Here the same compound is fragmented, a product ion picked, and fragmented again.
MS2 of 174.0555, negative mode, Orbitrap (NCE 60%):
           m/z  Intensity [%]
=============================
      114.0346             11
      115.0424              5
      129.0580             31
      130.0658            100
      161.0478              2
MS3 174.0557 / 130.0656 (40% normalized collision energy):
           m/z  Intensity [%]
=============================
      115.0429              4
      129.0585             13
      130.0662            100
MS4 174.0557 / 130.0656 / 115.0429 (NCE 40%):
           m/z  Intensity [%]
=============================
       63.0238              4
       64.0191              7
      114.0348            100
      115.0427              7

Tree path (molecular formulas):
C10H8NO2-, minus CO2 gives C9H8N-, minus CH3 gives C8H5N-
What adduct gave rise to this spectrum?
[M-H]-
Identify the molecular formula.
C10H9NO2
Please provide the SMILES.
Cc1cccc2cc(C(=O)O)[nH]c12
